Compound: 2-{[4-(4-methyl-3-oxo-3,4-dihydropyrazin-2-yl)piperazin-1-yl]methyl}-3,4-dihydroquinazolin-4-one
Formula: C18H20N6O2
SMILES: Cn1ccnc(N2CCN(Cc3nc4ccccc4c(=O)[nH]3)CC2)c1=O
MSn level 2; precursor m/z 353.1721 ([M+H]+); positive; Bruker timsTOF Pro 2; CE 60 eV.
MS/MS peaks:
- DOMINANT [>30%]: 125.071,152.082 [C7H10N3O+],178.098 [C9H12N3O+]
- INTERMEDIATE [5-30%]: 80.049 [C5H6N+],82.065 [C5H8N+],83.060 [C4H7N2+],97.076 [C5H9N2+],109.040 [C5H5N2O+],109.077,111.055 [C5H7N2O+],123.056 [C6H7N2O+],126.068 [C5H8N3O+],129.044 [C8H5N2+],135.055 [C7H7N2O+],136.051 [C6H6N3O+],137.071 [C7H9N2O+],138.066 [C6H8N3O+],147.055 [C8H7N2O+],150.067 [C7H8N3O+],164.082 [C8H10N3O+]
